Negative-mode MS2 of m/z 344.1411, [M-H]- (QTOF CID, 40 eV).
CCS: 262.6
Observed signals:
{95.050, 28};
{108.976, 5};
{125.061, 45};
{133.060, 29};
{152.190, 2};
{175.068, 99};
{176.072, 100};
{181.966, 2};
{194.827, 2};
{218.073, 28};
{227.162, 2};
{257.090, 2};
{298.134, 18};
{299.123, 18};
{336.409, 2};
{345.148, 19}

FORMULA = C18H20FN3O3
NAME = 1-[5-(4-fluorophenyl)-1-methyl-1H-pyrazole-3-amido]cyclohexane-1-carboxylic acid
SMILES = Cn1nc(C(=O)NC2(C(=O)O)CCCCC2)cc1-c1ccc(F)cc1
